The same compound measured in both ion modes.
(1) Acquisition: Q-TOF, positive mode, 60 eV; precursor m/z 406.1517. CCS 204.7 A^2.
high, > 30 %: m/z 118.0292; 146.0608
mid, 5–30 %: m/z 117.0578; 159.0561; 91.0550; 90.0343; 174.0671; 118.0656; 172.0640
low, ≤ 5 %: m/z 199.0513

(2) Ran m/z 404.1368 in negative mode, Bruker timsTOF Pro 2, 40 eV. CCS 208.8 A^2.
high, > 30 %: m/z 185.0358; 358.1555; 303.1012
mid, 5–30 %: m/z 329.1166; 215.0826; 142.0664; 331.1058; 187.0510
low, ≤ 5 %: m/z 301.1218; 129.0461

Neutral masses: 405.1444 from 406.1517 as [M+H]+, 405.1441 from 404.1368 as [M-H]-.
{"formula": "C21H19N5O4", "fragments": "from the [M-H]- precursor, 215.0826 C12H11N2O2-, 187.0510 C10H7N2O2-, 185.0358 C10H5N2O2-, 142.0664 C10H8N-, 129.0461 C8H5N2-", "smiles": "CCn1nnc2cc(C(=O)Nc3ccc(OCC(=O)OC)c4ncccc34)ccc21"}
